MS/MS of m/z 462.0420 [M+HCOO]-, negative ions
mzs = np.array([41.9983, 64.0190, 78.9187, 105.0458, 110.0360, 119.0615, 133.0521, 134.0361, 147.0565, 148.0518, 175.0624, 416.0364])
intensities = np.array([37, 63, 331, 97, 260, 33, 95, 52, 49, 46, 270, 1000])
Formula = C17H16BrN5O3
Fragments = 416.0364 C17H15BrN5O3-; 175.0624 C8H7N4O-; 78.9187 Br-
Smiles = Cc1c(C(=O)NCC(O)c2cccc(Br)c2)cnn1-c1ccc(=O)[nH]n1
Instrument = Orbitrap ID-X
Collision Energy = stepped or merged NCE 15/20/60
